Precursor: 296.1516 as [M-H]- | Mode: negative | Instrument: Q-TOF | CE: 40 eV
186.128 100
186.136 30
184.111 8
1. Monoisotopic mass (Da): 297.1590
2. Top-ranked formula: C16H19N5O
3. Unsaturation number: 10
4. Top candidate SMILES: c1cccc2c1C1(C)CCCCC1N2C(=O)Cn1cnnn1
5. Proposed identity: 1-[(4aS,9aS)-4a-methyl-2,3,4,4a,9,9a-hexahydro-1H-carbazol-9-yl]-2-(1H-1,2,3,4-tetrazol-1-yl)ethan-1-one
